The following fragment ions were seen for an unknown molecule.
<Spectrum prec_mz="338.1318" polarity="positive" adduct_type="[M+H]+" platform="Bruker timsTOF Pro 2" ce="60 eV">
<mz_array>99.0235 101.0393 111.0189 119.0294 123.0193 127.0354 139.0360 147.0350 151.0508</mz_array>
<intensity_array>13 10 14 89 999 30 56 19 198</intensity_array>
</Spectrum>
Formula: C16H17F2N3O3
Smiles: COCC(NC(=O)c1cnn2c1OCCC2)c1ccc(F)c(F)c1
